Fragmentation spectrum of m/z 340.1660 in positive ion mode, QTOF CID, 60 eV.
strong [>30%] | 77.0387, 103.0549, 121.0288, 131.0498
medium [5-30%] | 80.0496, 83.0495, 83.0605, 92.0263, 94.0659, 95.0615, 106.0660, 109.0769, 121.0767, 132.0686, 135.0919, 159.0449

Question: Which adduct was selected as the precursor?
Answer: [M+H]+
Question: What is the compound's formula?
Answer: C19H21N3O3
Question: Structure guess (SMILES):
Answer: C#CCOc1ccc(C(=O)NC2CCOC(c3ccnn3C)C2)cc1
Question: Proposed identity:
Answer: N-[2-(1-methyl-1H-pyrazol-5-yl)oxan-4-yl]-4-(prop-2-yn-1-yloxy)benzamide
